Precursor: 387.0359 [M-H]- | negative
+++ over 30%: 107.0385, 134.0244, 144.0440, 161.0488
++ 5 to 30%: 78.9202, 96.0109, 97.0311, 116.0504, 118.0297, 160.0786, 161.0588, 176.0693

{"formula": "C18H17BrN2O3", "groups": "amide, lactam, methoxy, benzene ring, aryl bromide", "smiles": "COc1ccccc1NC(=O)C1CC(=O)N(c2ccccc2Br)C1", "instrument": "Bruker timsTOF Pro 2", "collision_energy": "60 eV", "ccs": "183.4"}
